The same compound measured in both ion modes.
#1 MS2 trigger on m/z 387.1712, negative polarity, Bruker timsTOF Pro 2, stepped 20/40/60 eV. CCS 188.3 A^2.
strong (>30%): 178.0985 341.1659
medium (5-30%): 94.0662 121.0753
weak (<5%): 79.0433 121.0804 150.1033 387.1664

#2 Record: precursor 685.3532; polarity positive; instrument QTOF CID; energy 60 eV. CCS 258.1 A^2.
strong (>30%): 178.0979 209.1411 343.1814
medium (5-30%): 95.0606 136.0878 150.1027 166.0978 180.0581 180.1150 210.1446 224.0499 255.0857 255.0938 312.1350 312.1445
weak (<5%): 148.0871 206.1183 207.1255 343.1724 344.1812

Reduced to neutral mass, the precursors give 342.1730 from 387.1712 as [M+HCOO]-; 342.1730 from 685.3532 as [2M+H]+.
{"formula": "C15H26N4O3S", "fragments": "from the [M+HCOO]- precursor, 341.1659 C15H25N4O3S-; 178.0985 C9H12N3O-; 121.0753 C7H9N2-; 94.0662 C6H8N-; 79.0433 C5H5N-", "name": "(3R,4S)-1-(2,2-dimethylpropanesulfonyl)-N-methyl-4-(1-methyl-1H-pyrazol-4-yl)pyrrolidine-3-carboxamide", "smiles": "CNC(=O)C1CN(S(=O)(=O)CC(C)(C)C)CC1c1cnn(C)c1"}
